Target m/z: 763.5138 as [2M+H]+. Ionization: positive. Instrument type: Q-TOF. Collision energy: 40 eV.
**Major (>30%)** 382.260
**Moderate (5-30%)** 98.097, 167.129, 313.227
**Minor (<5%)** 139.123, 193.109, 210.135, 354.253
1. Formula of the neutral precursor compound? C22H31N5O
2. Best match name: N-[(1-benzylcyclopentyl)methyl]-4-[(1H-1,2,3-triazol-1-yl)methyl]piperidine-1-carboxamide
3. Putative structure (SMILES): O=C(NCC1(Cc2ccccc2)CCCC1)N1CCC(Cn2ccnn2)CC1
